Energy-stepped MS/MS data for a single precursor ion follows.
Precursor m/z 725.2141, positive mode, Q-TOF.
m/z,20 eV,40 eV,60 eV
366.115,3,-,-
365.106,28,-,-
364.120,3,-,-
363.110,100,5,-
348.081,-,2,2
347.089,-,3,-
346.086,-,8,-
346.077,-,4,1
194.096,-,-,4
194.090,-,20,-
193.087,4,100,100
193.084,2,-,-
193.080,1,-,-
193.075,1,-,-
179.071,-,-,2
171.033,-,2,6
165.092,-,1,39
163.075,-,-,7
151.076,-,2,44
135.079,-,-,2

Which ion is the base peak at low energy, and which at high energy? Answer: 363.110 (C18H20ClN2O4+) and 193.087 (C11H13O3+), respectively.
Adduct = [2M+H]+
Fragments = 363.110 C18H20ClN2O4+, 193.087 C11H13O3+, 165.092 C10H13O2+, 151.076 C9H11O2+
Formula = C18H19ClN2O4
Smiles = COc1cc(CCC(=O)Nc2ccc(Cl)c(C(N)=O)c2)cc(OC)c1
